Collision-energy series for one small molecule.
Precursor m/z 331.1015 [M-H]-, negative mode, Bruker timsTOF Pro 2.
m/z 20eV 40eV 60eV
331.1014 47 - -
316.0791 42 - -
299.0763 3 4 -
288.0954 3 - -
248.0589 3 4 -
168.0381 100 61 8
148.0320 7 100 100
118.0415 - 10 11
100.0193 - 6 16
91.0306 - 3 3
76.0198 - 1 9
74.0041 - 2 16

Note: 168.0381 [C7H4F2N3-] is the top peak at low CE, replaced by 148.0320 [C7H3FN3-] once the energy is high.
- Assigned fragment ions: 316.0791 C15H10F2N4O2-; 168.0381 C7H4F2N3-; 148.0320 C7H3FN3-; 118.0415 C6H4N3-; 100.0193 C7H2N-
- Which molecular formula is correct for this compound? C16H14F2N4O2
- Report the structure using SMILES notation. COc1ccccc1CNC(=O)c1ccc2nnc(C(F)F)n2c1
